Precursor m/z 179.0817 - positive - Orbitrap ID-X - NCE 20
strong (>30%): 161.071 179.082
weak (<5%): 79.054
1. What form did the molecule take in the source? [M+H]+
2. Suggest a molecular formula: C9H10N2O2
3. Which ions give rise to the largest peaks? 161.071 C9H9N2O+
4. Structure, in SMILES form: O=C(O)c1cc2n(n1)CC1(CC1)C2
